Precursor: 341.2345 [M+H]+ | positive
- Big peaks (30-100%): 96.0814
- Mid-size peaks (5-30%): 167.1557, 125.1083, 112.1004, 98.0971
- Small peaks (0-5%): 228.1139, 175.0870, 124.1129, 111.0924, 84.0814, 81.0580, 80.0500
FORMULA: C20H28N4O
GROUPS: tertiary amine; benzene ring; pyrrolidine
NAME: 5'-methyl-1'-({5-[(2-methylphenyl)methyl]-1,3,4-oxadiazol-2-yl}methyl)-1,3'-bipyrrolidine
SMILES: Cc1ccccc1Cc1nnc(CN2CC(N3CCCC3)CC2C)o1
INSTRUMENT: Bruker timsTOF Pro 2
COLLISION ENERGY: 40 eV
CCS: 185.8
